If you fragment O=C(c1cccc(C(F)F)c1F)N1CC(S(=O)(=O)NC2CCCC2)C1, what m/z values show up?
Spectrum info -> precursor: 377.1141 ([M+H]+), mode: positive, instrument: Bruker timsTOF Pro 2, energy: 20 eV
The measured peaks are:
# MZ, intensity (%), Annotation
377.114, 100, C16H20F3N2O3S+
309.052, 99, C11H12F3N2O3S+
124.113, 48, 
173.022, 46, C8H4F3O+
313.153, 10, 
98.097, 5, 
126.128, 5, 
228.064, 5, 
246.075, 2, 
